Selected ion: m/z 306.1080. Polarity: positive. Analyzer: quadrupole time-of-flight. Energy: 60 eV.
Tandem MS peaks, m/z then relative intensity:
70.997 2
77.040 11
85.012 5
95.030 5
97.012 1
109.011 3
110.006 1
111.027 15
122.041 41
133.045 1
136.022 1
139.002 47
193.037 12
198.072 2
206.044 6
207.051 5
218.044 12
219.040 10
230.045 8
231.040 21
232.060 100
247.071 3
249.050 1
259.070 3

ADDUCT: [M+H]+
PRECURSOR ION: C15H17FN3OS+
FORMULA: C15H16FN3OS
RDBE: 9
GROUPS: amide, primary amine, benzene ring, thiazole, aryl fluoride
SMILES: NCC(=O)NC1CCCc2nc(-c3ccc(F)cc3)sc21
NAME: 2-amino-N-[2-(4-fluorophenyl)-4,5,6,7-tetrahydro-1,3-benzothiazol-7-yl]acetamide
